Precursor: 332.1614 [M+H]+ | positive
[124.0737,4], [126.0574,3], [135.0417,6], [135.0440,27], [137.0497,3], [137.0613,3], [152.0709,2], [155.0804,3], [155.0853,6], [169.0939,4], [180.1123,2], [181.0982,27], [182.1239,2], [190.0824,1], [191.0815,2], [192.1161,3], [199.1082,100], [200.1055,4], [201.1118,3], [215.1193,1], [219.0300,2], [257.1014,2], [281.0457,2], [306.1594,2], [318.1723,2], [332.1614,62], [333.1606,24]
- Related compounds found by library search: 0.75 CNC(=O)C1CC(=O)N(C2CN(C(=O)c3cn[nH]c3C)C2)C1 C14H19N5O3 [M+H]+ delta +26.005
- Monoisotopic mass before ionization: 331.1532
- Empirical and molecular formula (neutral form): C17H21N3O4
- What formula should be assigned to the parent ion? C17H22N3O4+
- RDBE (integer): 9
- Exam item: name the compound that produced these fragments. 1-[1-(4-methoxybenzoyl)azetidin-3-yl]-N-methyl-5-oxopyrrolidine-3-carboxamide
- Structure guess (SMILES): C1(=O)CC(C(=O)NC)CN1C1CN(C(=O)c2ccc(OC)cc2)C1
- Which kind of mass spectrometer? Bruker timsTOF Pro 2
- Which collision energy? 20 eV
- Collision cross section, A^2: 173.3
